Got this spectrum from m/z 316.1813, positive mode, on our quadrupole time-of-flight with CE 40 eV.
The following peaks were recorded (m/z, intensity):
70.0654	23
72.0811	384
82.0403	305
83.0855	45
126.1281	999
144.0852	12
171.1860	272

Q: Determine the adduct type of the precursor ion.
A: [M+H]+
Q: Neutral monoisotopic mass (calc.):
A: 315.1729
Q: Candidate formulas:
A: C13H25N5O2S (+3.6 ppm), C11H27FN3O4P (+5.4 ppm), C15H23F2N3O2 (-5.7 ppm), C16H27FNO2P (-7.4 ppm), C15H26ClN3O2 (+8.5 ppm); 23 CHNOPSFCl formulas within 10 ppm
Q: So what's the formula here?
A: C13H25N5O2S
Q: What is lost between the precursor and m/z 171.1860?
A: C3H3N3O2S
Q: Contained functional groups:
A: tertiary amine; sulfonamide
Q: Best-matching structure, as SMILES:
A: CN(C)CCN(C1CCCCC1)S(=O)(=O)c1cnnn1C
Q: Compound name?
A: N-cyclohexyl-N-[2-(dimethylamino)ethyl]-1-methyl-1H-1,2,3-triazole-5-sulfonamide
